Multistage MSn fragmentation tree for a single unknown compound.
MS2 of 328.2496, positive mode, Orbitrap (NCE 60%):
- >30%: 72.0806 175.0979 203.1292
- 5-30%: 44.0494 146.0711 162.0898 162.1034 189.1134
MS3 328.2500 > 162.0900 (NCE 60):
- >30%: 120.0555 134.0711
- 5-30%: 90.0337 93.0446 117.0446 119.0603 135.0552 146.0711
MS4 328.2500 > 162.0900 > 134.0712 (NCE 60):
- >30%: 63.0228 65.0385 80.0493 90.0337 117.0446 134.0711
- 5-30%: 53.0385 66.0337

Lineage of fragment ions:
C19H30N5+ -(C11H20N)-> C8H10N4+ -(CH2N)-> C7H8N3+
Adduct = [M+H]+
Formula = C19H29N5
Smiles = Cc1c(C)n(C2CCCC2)c2ncnc(N3CCCN(C)CC3)c12
